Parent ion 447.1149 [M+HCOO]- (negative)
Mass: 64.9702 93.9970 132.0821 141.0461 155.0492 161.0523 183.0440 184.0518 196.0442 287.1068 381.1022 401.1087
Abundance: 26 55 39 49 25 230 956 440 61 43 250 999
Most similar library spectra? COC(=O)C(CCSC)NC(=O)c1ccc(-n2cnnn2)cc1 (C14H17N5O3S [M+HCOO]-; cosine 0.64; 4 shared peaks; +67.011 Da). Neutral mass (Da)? 402.1162. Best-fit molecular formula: C19H19FN4O3S. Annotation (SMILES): N(C(=O)c1cn[nH]c1-c1ccccc1F)C(C)c1cccc(S(=O)(=O)NC)c1. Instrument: Orbitrap ID-X. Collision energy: stepped or merged NCE 15/20/60.
